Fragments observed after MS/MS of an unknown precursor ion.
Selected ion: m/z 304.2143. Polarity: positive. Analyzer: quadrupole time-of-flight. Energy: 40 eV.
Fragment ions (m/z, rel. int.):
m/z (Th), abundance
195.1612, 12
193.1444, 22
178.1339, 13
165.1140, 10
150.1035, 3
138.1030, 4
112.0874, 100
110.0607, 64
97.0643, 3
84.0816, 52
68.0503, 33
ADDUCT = [M+H]+
FORMULA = C16H25N5O
SMILES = Cc1noc(C)c1CN1CCCCC1c1n[nH]c(C(C)C)n1
